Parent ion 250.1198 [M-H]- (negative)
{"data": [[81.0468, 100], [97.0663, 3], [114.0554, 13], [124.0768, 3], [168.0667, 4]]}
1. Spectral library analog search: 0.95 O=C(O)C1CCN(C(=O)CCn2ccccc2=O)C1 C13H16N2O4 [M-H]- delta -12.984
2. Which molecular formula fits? C12H17N3O3
3. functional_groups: carboxylic acid; amide; pyrazole
4. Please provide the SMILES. Cc1cnn(CCC(=O)NC2CC(C(=O)O)C2)c1
5. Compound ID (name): (1s,3s)-3-[3-(4-methyl-1H-pyrazol-1-yl)propanamido]cyclobutane-1-carboxylic acid
6. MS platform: Bruker timsTOF Pro 2
7. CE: 40 eV
8. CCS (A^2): 159.6
